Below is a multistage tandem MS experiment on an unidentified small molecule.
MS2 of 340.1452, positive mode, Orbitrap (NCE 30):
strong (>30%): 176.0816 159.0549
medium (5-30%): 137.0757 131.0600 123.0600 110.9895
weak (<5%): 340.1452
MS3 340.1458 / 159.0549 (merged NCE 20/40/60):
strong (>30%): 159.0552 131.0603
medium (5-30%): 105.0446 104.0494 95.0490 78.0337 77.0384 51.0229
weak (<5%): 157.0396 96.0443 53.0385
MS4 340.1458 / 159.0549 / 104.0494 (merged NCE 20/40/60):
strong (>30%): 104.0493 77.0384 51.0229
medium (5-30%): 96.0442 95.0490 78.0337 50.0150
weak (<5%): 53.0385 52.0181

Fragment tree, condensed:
C19H19FN3O2+, minus C10H12FNO gives C9H7N2O+, minus C2HNO gives C7H6N+
State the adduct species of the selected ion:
[M+H]+
Provide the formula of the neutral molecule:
C19H18FN3O2
Structural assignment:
c1cnc(CNC(=O)CCc2ccc(F)c(C)c2)c(-c2ccoc2)n1
